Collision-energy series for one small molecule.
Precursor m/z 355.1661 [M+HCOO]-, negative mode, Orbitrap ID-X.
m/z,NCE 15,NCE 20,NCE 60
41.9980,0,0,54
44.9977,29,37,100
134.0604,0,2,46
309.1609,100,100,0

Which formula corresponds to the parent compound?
C19H22N2O2
Propose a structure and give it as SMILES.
N(C(=O)c1ccccc1C)C(C)CNC(=O)c1ccccc1C
